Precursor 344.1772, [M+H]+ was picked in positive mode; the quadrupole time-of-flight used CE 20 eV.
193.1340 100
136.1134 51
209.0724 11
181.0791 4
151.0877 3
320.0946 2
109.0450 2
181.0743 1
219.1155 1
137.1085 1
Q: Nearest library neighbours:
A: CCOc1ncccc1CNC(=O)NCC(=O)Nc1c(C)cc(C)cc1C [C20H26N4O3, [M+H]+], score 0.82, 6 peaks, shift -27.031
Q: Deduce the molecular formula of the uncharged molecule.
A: C19H22FN3O2
Q: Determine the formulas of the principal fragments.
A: 209.0724 C10H10FN2O2+, 193.1340 C11H17N2O+, 181.0791 C9H10FN2O+
Q: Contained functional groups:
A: amide, urea, benzene ring, aryl fluoride
Q: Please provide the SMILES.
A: CC(C)c1ccccc1NC(=O)CNC(=O)NCc1ccc(F)cc1
Q: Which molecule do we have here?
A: 2-({[(4-fluorophenyl)methyl]carbamoyl}amino)-N-[2-(propan-2-yl)phenyl]acetamide
